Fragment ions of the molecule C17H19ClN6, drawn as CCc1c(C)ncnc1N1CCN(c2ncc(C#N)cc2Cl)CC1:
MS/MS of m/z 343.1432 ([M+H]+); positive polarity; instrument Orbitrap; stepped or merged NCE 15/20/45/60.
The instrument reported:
intense: [343.143 [C17H20ClN6+]]
moderate: [134.071 [C7H8N3+] 149.095 [C8H11N3+] 164.118 [C9H14N3+] 180.032 [C8H7ClN3+] 206.048 [C10H9ClN3+]]
faint: [120.081 136.087 [C7H10N3+] 137.107 148.087 [C8H10N3+] 153.021 [C7H6ClN2+] 155.001]
